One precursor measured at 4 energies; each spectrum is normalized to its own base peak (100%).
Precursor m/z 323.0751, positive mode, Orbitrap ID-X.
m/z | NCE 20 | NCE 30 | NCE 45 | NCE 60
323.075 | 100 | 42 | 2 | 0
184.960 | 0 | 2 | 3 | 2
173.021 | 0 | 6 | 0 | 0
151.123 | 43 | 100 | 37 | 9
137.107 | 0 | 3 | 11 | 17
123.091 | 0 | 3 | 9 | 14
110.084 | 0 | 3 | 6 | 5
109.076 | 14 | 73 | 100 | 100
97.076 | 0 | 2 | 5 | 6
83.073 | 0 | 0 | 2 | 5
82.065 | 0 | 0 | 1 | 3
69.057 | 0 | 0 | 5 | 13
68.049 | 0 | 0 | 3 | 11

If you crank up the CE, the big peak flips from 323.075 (C15H20BrN2O+) to 109.076 (C6H9N2+).
Precursor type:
[M+H]+
Give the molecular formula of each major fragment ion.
151.123 C9H15N2+; 137.107 C8H13N2+; 123.091 C7H11N2+; 109.076 C6H9N2+
Which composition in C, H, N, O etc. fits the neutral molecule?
C15H19BrN2O
Structure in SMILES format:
Cc1n[nH]c(C)c1CCCCOc1ccc(Br)cc1
